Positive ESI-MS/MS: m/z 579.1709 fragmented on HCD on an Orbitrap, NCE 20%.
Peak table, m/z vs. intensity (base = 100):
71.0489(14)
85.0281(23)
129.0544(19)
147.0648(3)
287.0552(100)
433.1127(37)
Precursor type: [M+H]+. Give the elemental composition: C27H30O14. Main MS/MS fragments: 433.1127 C21H21O10+; 287.0552 C15H11O6+; 147.0648 C6H11O4+; 129.0544 C6H9O3+; 85.0281 C4H5O2+; 71.0489 C4H7O+. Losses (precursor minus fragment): C6H10O4 (an anhydro-deoxyhexose) to 433.1127. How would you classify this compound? Flavonoids / Flavonoid glycosides. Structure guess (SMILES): CC1OC(Oc2cc(O)c3c(=O)c(OC4OC(C)C(O)C(O)C4O)c(-c4ccc(O)cc4)oc3c2)C(O)C(O)C1O. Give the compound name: Kaempferitrin. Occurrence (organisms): Arabidopsis thaliana, Chenopodiastrum murale, Justicia spicigera, Humulus lupulus, among others.
